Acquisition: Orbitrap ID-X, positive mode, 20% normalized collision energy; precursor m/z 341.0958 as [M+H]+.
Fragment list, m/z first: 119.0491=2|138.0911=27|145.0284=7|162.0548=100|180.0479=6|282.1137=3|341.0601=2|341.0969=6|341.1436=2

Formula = C18H16N2O3S
Groups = amide; phenol; aniline nitrogen; benzene ring; furan
Smiles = Cc1cc(O)c(NC(=S)NC(=O)c2cc3ccccc3o2)cc1C
